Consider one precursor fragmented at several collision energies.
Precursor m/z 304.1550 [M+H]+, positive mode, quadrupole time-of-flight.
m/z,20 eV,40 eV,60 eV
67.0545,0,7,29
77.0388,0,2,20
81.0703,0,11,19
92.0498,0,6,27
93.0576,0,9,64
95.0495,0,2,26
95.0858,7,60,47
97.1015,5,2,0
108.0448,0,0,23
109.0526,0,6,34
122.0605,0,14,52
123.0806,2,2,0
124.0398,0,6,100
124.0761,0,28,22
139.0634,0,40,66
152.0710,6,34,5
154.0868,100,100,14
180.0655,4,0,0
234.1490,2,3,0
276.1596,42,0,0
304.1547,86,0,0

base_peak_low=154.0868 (C8H12NO2+); base_peak_high=124.0398 (C6H6NO2+)
{"fragments": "276.1596 C16H22NO3+, 154.0868 C8H12NO2+, 152.0710 C8H10NO2+, 139.0634 C7H9NO2+, 124.0761 C7H10NO+, 124.0398 C6H6NO2+, 122.0605 C7H8NO+, 109.0526 C6H7NO+", "formula": "C17H21NO4", "smiles": "COc1ccc(N2C(=O)CC3(CCCCC3)C2=O)c(OC)c1"}
